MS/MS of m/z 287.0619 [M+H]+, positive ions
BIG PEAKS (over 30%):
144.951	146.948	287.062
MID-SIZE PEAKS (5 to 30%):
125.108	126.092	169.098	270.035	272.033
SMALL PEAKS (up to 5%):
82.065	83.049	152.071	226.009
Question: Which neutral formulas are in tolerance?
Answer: C12H15ClN2O2S (+1.2 ppm), C7H16Cl2N6S (+4.2 ppm), C10H6N8O3 (-5.8 ppm), C14H16Cl2O2 (+6.6 ppm), C14H13ClF2O2 (-9.1 ppm); 50 CHNOPSFCl formulas within 10 ppm
Question: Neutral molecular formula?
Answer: C12H15ClN2O2S
Question: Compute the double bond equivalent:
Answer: 6
Question: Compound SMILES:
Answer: NC(=O)CC1CCN(C(=O)c2ccc(Cl)s2)CC1
Question: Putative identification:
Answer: 2-[1-(5-chlorothiophene-2-carbonyl)piperidin-4-yl]acetamide
Question: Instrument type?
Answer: Bruker timsTOF Pro 2
Question: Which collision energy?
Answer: 20 eV
Question: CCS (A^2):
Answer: 160.8
